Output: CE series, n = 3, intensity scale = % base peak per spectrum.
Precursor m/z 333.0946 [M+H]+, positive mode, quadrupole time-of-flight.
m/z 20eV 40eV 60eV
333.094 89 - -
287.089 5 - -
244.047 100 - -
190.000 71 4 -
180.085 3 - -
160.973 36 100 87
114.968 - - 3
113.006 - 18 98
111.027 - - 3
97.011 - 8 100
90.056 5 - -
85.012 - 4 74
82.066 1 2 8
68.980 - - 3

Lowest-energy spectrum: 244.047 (C10H14NO2S2+) on top. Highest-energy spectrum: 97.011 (C5H5S+) on top.
Annotate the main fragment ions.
244.047 C10H14NO2S2+, 190.000 C6H8NO2S2+, 160.973 C5H5O2S2+, 97.011 C5H5S+, 85.012 C4H5S+
Elemental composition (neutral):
C13H20N2O4S2
SMILES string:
Cc1ccsc1S(=O)(=O)N1CCC(N(C)CC(=O)O)CC1
Name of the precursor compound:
2-[methyl({1-[(3-methylthiophen-2-yl)sulfonyl]piperidin-4-yl})amino]acetic acid
